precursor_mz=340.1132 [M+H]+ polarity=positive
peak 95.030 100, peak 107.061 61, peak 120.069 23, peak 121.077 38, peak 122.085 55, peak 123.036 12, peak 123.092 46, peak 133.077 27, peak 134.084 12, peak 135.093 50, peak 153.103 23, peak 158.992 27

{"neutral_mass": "339.1053", "formula": "C15H18FN3O3S", "fragments": "158.992 C6H4FO2S+, 134.084 C8H10N2+, 95.030 C6H4F+", "smiles": "Cn1ccnc1C1OCCC1CNS(=O)(=O)c1ccccc1F", "instrument": "Bruker timsTOF Pro 2", "collision_energy": "60 eV", "ccs": "171.2"}
